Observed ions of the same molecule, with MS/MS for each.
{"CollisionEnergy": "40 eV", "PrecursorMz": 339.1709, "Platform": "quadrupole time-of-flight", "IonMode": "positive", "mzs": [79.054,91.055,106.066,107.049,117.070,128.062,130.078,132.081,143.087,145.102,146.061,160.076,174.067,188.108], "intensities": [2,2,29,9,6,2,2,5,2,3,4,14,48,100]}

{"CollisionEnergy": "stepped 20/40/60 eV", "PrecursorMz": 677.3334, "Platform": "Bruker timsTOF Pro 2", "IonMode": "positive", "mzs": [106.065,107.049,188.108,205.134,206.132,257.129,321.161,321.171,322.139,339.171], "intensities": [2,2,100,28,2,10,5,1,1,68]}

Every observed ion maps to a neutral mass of 338.1636 from 339.1709 as [M+H]+; 338.1631 from 677.3334 as [2M+H]+.
formula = C20H22N2O3
fragments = from the [M+H]+ precursor, 188.108 C12H14NO+; 160.076 C10H10NO+; 132.081 C9H10N+; 107.049 C7H7O+; 106.066 C7H8N+
smiles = O=C(Cc1ccccc1O)NCc1cccc(NC(=O)C2CCC2)c1
